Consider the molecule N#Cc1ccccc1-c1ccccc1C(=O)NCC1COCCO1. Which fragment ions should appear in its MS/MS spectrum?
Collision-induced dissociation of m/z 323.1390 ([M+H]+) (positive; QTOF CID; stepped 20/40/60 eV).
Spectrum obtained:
mz:206.061 ab:1.00 = C14H8NO+
mz:178.066 ab:0.53 = C13H8N+
mz:151.055 ab:0.43 = C12H7+
mz:177.058 ab:0.15 = C13H7N+
mz:323.139 ab:0.15 = C19H19N2O3+
